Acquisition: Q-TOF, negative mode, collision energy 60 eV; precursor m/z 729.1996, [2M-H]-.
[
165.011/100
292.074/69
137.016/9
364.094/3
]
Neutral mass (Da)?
365.1030
Best-fit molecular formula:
C18H20ClNO5
Major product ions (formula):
292.074 C15H15ClNO3-, 165.011 C9H6ClO-, 137.016 C8H6Cl-
Detected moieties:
carboxylic acid, amide, benzene ring, furan, aryl chloride
Top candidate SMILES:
Cc1c(C(=O)N(CCC(=O)O)C2CCOCC2)oc2ccc(Cl)cc12
